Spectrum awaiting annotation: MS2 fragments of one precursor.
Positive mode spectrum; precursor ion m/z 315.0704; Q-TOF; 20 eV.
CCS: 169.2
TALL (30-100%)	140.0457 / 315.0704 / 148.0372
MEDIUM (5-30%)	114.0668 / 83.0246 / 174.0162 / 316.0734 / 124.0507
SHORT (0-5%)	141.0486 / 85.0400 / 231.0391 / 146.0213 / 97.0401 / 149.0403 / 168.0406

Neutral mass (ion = [M+H]+): 315.0704 - 1.0073 = 314.0631 Da.
72 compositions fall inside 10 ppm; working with C12H9F3N4O3 (+1.4 ppm; RDBE 9).
Explained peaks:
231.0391 C9H6F3N2O2+, loss of C3H4N2O
174.0162 C7H3F3NO+, loss of C5H7N3O2
148.0372 C6H5F3N+, loss of C6H5N3O3
140.0457 C5H6N3O2+, loss of C7H4F3NO
124.0507 C5H6N3O+, loss of C7H4F3NO2
114.0668 C4H8N3O+, loss of C8H2F3NO2
85.0400 C3H5N2O+, loss of C9H5F3N2O2
These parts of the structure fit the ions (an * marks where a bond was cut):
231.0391 *CNC(=O)C(=O)Nc1cc(F)c(F)cc1F
174.0162 *C(=O)Nc1cc(F)c(F)cc1F
148.0372 *Nc1cc(F)c(F)cc1F
140.0457 *C(=O)NCc1nc(C)no1
Identified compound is N-[(3-methyl-1,2,4-oxadiazol-5-yl)methyl]-N'-(2,4,5-trifluorophenyl)ethanediamide; C12H9F3N4O3; Cc1noc(CNC(=O)C(=O)Nc2cc(F)c(F)cc2F)n1
